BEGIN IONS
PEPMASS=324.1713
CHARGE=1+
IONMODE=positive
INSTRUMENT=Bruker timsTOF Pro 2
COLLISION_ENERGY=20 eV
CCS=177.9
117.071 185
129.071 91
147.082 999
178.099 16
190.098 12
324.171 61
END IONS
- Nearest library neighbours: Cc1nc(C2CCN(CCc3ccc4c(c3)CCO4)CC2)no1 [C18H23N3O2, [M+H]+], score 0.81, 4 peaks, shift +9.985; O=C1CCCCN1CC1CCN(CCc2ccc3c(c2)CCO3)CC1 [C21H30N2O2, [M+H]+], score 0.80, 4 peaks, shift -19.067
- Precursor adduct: [M+H]+
- Possible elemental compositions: C19H21N3O2 (+2.0 ppm), C9H19F2N9O2 (+3.2 ppm), C17H20F3N3 (+9.6 ppm); 28 CHNOPSFCl formulas within 10 ppm
- Top-ranked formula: C19H21N3O2
- The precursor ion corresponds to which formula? C19H22N3O2+
- Identify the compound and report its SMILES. c1cc2c(c(Cn3nc(CC)c(CC)c(C#N)c3=O)c1)CCOC2
- Name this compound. 2-[(3,4-dihydro-1H-2-benzopyran-5-yl)methyl]-5,6-diethyl-3-oxo-2,3-dihydropyridazine-4-carbonitrile
